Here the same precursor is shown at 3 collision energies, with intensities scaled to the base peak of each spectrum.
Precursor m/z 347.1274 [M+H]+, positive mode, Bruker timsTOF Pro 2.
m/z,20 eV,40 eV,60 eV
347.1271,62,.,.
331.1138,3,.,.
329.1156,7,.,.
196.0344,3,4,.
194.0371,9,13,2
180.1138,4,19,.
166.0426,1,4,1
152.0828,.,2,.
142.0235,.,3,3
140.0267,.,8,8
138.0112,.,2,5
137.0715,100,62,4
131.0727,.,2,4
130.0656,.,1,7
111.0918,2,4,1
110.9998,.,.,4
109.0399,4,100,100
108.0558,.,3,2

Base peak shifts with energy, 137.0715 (C7H9N2O+) first, then 109.0399 (C5H5N2O+) at the top of the ramp.
List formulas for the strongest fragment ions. 194.0371 C10H9ClNO+; 180.1138 C9H14N3O+; 137.0715 C7H9N2O+; 109.0399 C5H5N2O+. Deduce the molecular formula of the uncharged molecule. C17H19ClN4O2. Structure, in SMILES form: CCn1nc(C)cc1C(=O)NC1CCN(c2cccc(Cl)c2)C1=O.
